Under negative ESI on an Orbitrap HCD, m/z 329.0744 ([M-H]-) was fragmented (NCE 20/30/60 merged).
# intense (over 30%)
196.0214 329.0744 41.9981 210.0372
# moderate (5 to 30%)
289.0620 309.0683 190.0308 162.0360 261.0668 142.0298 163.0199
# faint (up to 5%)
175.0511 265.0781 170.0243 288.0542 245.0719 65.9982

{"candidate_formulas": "C17H12F2N2O3 (+0.2 ppm), C11H14N4O8 (+1.6 ppm), C9H19FN4O4S2 (-4.5 ppm); 44 CHNOPSFCl formulas within 5 ppm", "formula": "C17H12F2N2O3", "fragments": "309.0683 C17H10FN2O3-, 289.0620 C17H9N2O3-, 210.0372 C10H6F2NO2-, 196.0214 C9H4F2NO2-, 41.9981 CNO-", "diagnostic_ions": "41.9981 = cyanate", "smiles": "O=C(CN1C(=O)c2ccccc2C(F)(F)C1=O)Nc1ccccc1"}
